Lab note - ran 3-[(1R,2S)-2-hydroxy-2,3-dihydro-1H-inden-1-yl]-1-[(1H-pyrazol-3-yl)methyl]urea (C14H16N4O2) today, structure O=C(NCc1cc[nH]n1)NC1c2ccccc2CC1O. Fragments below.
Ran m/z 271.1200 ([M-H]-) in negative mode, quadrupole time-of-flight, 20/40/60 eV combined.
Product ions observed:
peakList <- data.frame(mz = c(67.0306, 80.0384, 96.0570, 122.0362, 130.0656, 146.0602, 148.0773, 156.0446, 174.0557, 253.1104, 271.1203),
  intensity = c(57, 30, 1000, 228, 33, 39, 186, 24, 141, 83, 43),
  ion = c("C3H3N2-", "C4H4N2-", "C4H6N3-", "C5H4N3O-", "C9H8N-", "C9H8NO-", "C9H10NO-", "C10H6NO-", "C10H8NO2-", "C14H13N4O-", "C14H15N4O2-"))
